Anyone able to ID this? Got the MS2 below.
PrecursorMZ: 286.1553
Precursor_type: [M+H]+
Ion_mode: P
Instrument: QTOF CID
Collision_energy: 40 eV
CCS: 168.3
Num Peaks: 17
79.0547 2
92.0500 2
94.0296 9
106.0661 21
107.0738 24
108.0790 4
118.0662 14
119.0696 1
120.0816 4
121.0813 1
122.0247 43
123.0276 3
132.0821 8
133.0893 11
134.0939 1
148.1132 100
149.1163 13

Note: [M+H]+ assumed; M = 286.1553 - 1.0073 = 285.1480 Da.
Mass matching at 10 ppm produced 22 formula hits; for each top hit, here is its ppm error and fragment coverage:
C16H19N3O2 +1.0 ppm, 92%
C13H20FN3O3 -3.0 ppm, 92%
C14H24NO3P -4.8 ppm, 91%
Fragment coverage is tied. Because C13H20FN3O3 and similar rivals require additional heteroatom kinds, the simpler C16H19N3O2 is chosen (+1.0 ppm; RDBE 9).
Diagnostic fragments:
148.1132 C10H14N+, loss of C6H6N2O2
133.0893 C9H11N+, loss of C7H9N2O2
132.0821 C9H10N+, loss of C7H10N2O2
122.0247 C6H4NO2+, loss of C10H16N2
107.0738 C7H9N+, loss of C9H11N2O2
106.0661 C7H8N+, loss of C9H12N2O2
94.0296 C5H4NO+, loss of C11H16N2O
Substructures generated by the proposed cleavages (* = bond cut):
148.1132 *C(c1ncccc1C)C(C)C
122.0247 *C(=O)c1ccc(O)nc1
107.0738 *C(*)c1ncccc1C
106.0661 *C(*)c1ncccc1C
Formula C16H19N3O2 - structure Cc1cccnc1C(NC(=O)c1ccc(O)nc1)C(C)C.
